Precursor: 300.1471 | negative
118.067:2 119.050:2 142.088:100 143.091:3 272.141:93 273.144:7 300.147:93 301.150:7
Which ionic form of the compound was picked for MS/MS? [M-H]-. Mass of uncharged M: 301.1539. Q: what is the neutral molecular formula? C15H19N5O2. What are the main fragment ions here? 142.088 C7H12NO2-. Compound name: 2-(oxan-3-yl)-N-{[4-(1H-1,2,3,4-tetrazol-5-yl)phenyl]methyl}acetamide. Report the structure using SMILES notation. O=C(CC1CCCOC1)NCc1ccc(-c2nnn[nH]2)cc1. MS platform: Bruker timsTOF Pro 2. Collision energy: 20 eV. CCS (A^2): 186.3.
